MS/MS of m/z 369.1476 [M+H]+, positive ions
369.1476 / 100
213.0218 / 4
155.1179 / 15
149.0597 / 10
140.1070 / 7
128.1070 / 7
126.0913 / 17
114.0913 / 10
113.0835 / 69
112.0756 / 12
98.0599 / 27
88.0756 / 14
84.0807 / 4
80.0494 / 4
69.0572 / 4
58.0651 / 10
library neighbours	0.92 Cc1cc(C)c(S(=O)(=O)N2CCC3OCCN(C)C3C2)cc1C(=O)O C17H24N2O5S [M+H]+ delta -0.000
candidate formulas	C17H24N2O5S (-0.7 ppm), C15H26FO7P (+0.8 ppm), C10H24N8O3S2 (-2.6 ppm), C14H25FN2O6S (-3.8 ppm); 49 CHNOPSFCl formulas within 5 ppm
formula	C17H24N2O5S
groups	carboxylic acid, tertiary amine, sulfonamide, benzene ring, piperidine, morpholine
smiles	Cc1cc(S(=O)(=O)N2CCC3OCCN(C)C3C2)cc(C(=O)O)c1C
instrument	Orbitrap ID-X
collision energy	stepped or merged NCE 20/45/60
